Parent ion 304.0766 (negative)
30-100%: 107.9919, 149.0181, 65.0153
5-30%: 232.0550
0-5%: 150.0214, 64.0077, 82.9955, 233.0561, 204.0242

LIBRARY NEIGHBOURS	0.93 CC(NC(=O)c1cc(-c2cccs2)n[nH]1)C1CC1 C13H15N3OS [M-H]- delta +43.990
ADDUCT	[M-H]-
NEUTRAL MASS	305.0834
CANDIDATE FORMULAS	C14H15N3O3S (+1.5 ppm), C11H13F6NO2 (-3.8 ppm), C10H15N3O8 (-6.7 ppm); 53 CHNOPSFCl formulas within 10 ppm
FORMULA	C14H15N3O3S
FRAGMENTS	232.0550 C11H10N3OS-, 149.0181 C7H5N2S-, 65.0153 C3HN2-
SMILES	O=C(O)CCN(C(=O)c1cc(-c2cccs2)[nH]n1)C1CC1
INSTRUMENT	Bruker timsTOF Pro 2
COLLISION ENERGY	40 eV
CCS	172.5
